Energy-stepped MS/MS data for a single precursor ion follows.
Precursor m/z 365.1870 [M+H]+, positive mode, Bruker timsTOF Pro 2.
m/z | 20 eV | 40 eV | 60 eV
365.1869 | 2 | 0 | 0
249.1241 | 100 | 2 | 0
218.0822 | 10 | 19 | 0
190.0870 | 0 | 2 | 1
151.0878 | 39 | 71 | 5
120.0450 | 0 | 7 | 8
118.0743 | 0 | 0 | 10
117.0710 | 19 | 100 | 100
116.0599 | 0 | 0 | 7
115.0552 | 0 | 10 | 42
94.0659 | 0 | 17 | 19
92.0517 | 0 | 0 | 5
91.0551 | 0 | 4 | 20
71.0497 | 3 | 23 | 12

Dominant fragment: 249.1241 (C13H17N2O3+) at low energy, 117.0710 (C9H9+) at high energy.
- Write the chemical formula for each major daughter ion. 249.1241 C13H17N2O3+, 218.0822 C12H12NO3+, 151.0878 C8H11N2O+, 117.0710 C9H9+, 115.0552 C9H7+, 94.0659 C6H8N+, 91.0551 C7H7+, 71.0497 C4H7O+
- Chemical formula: C22H24N2O3
- SMILES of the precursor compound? CN(C(=O)c1cccc(NC(=O)C2CCCO2)c1)C1CCc2ccccc21
